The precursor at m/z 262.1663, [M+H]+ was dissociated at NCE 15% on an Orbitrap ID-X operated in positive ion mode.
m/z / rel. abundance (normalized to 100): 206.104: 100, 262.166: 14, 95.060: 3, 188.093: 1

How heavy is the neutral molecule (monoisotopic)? 261.1590. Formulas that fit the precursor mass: C13H19N5O (+0.2 ppm), C13H27NS2 (+2.0 ppm), C10H20FN5O2 (-4.1 ppm). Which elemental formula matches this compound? C13H19N5O. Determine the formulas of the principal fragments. 206.104 C9H12N5O+. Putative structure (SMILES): Cc1cnn(CC(=O)Nc2cnn(C(C)(C)C)c2)c1.
